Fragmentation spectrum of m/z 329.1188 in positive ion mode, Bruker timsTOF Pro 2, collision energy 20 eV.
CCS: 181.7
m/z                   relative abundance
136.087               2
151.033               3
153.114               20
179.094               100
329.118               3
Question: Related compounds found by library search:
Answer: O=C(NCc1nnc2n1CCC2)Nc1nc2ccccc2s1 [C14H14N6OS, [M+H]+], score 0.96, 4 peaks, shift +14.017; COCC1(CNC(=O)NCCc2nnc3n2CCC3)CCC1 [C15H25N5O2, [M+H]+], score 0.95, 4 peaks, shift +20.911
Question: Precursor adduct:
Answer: [M+H]+
Question: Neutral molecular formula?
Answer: C15H16N6OS
Question: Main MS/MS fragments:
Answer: 179.094 C8H11N4O+; 153.114 C7H13N4+
Question: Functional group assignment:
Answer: urea, benzene ring, thiazole
Question: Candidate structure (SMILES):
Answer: c1cccc2sc(NC(=O)NCc3nnc4n3CCCC4)nc12
